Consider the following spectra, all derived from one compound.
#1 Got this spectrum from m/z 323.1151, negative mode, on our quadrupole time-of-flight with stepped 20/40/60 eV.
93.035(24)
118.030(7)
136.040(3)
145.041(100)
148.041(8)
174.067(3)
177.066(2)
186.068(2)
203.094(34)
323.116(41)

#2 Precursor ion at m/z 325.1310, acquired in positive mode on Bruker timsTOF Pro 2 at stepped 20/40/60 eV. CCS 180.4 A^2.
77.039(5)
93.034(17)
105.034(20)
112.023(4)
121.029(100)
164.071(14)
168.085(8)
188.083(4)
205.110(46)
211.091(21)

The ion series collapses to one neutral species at 324.1224 from 323.1151 as [M-H]-, 324.1237 from 325.1310 as [M+H]+.
{"formula": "C17H16N4O3", "fragments": "from the [M+H]+ precursor, 205.110 C10H13N4O+, 164.071 C9H10NO2+, 121.029 C7H5O2+, 105.034 C7H5O+, 93.034 C6H5O+", "smiles": "O=C(NCCNc1noc(-c2ccccc2)n1)c1ccc(O)cc1", "name": "4-hydroxy-N-{2-[(5-phenyl-1,2,4-oxadiazol-3-yl)amino]ethyl}benzamide"}
